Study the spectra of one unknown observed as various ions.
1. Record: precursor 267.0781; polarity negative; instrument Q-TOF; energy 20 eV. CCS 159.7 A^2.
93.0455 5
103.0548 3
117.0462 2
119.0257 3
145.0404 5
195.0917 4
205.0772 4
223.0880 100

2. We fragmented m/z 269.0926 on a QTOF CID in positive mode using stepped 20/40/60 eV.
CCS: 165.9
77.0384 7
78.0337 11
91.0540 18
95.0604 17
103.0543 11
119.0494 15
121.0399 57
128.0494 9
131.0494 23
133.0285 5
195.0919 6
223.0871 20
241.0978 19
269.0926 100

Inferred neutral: 268.0854 from 267.0781 as [M-H]-, 268.0853 from 269.0926 as [M+H]+
{"formula": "C15H12N2O3", "fragments": "from the [M+H]+ precursor, 241.0978 C14H13N2O2+; 223.0871 C14H11N2O+; 131.0494 C9H7O+; 121.0399 C6H5N2O+; 91.0540 C7H7+", "name": "1-oxo-N-(pyridin-3-yl)-3,4-dihydro-1H-2-benzopyran-3-carboxamide", "smiles": "O=C1OC(C(=O)Nc2cccnc2)Cc2ccccc21"}
